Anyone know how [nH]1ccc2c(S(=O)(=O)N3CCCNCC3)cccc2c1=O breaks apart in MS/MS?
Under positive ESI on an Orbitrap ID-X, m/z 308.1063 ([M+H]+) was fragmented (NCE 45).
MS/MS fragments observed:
[44.0495, 27](C2H6N+)  [56.0494, 9](C3H6N+)  [57.0573, 4](C3H7N+)
[58.0651, 23](C3H8N+)  [68.0494, 23](C4H6N+)  [69.0572, 16](C4H7N+)
[70.0650, 25](C4H8N+)  [82.0650, 3](C5H8N+)  [85.0759, 14](C4H9N2+)
[99.0916, 100](C5H11N2+)  [101.1073, 5](C5H13N2+)  [144.0445, 18](C9H6NO+)
[146.0602, 14](C9H8NO+)  [160.0395, 7]  [162.0553, 16]
[172.0510, 7]  [208.0070, 5](C9H6NO3S+)  [308.1079, 7](C14H18N3O3S+)
